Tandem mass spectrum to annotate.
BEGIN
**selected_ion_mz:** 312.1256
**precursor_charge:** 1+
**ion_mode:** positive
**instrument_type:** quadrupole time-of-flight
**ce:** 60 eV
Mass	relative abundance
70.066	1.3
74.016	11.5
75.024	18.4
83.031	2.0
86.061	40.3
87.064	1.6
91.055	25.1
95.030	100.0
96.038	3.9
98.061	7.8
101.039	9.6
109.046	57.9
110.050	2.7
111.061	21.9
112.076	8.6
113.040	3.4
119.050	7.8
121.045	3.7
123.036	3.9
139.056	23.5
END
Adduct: [M+H]+
Formula: C15H18FNO5
Smiles: CC(Oc1cccc(F)c1)C(=O)N1CCOCC1CC(=O)O
